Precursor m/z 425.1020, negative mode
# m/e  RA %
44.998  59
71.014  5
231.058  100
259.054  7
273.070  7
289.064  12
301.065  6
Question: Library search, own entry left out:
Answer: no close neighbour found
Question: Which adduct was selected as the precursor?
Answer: [M+HCOO]-
Question: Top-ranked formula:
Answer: C19H21ClO6
Question: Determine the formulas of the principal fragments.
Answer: 301.065 C17H14ClO3-; 289.064 C16H14ClO3-; 273.070 C16H14ClO2-; 259.054 C15H12ClO2-; 231.058 C14H12ClO-
Question: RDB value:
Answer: 9
Question: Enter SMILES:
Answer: C(c1ccc(O)cc1)c1cc(C2OC(CO)C(O)C(O)C2O)ccc1Cl
Question: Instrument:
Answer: Orbitrap ID-X
Question: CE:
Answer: 60% (normalized)
